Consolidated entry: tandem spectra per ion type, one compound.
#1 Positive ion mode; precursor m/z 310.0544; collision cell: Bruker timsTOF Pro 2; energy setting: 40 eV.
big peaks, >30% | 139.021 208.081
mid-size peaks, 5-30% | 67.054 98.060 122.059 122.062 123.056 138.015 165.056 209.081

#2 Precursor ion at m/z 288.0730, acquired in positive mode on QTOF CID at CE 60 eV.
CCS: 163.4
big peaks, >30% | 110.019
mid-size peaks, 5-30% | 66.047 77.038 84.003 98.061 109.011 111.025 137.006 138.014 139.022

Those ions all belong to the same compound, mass 287.0652 from 310.0544 as [M+Na]+; 287.0657 from 288.0730 as [M+H]+.
1. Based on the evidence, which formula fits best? C12H17NO3S2
2. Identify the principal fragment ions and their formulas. from the [M+H]+ precursor, 139.022 C7H7OS+; 138.014 C7H6OS+; 137.006 C7H5OS+; 110.019 C6H6S+; 109.011 C6H5S+
3. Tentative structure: Cc1sc(C(=O)N2CCCC2)cc1CS(C)(=O)=O
